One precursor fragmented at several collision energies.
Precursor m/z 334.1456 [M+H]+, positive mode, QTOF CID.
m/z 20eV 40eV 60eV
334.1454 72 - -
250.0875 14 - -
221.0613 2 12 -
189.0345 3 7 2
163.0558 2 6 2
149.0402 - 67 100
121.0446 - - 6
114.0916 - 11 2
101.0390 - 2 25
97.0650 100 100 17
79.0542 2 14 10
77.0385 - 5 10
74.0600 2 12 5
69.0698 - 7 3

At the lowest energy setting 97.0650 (C6H9O+) is the base peak; at the highest, 149.0402 (C9H6FO+) is.
fragments: 250.0875 C13H13FNO3+; 221.0613 C12H10FO3+; 149.0402 C9H6FO+; 114.0916 C6H12NO+; 101.0390 C8H5+; 97.0650 C6H9O+; 79.0542 C6H7+; 74.0600 C3H8NO+
formula: C18H20FNO4
smiles: c1oc2cc(F)ccc2c1CC(=O)N1CCOC2(CCCOC2)C1
name: 1-{1,8-dioxa-4-azaspiro[5.5]undecan-4-yl}-2-(6-fluoro-1-benzofuran-3-yl)ethan-1-one
